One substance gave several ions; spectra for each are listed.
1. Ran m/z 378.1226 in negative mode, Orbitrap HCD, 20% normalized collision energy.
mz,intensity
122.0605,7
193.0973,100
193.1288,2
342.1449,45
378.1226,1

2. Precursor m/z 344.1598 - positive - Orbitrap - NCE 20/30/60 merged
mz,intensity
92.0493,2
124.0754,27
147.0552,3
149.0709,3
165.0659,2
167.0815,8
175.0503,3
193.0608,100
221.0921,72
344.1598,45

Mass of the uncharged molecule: 343.1532 from 378.1226 as [M+Cl]-, 343.1525 from 344.1598 as [M+H]+.
1. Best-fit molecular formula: C18H21N3O4
2. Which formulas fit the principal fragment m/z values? from the [M+H]+ precursor, 221.0921 C11H13N2O3+, 193.0608 C9H9N2O3+, 167.0815 C8H11N2O2+, 147.0552 C8H7N2O+, 124.0754 C7H10NO+
3. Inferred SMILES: N(C(=O)Nc1cc(C(=O)OCC)c(C)nc1C)c1cccc(OC)c1
